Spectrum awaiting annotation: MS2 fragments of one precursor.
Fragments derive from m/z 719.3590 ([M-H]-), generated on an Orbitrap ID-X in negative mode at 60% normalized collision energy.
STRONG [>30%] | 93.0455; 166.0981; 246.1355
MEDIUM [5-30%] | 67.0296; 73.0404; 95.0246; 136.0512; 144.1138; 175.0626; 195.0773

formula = C30H48N12O9
smiles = CC(C)C(NC(=O)C(CC(=O)O)NC(=O)C(CO)NC(=O)C(N)Cc1cnc[nH]1)C(=O)NC(Cc1cnc[nH]1)C(=O)NC(CCCCN)C(N)=O
name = HSDVHK-NH2
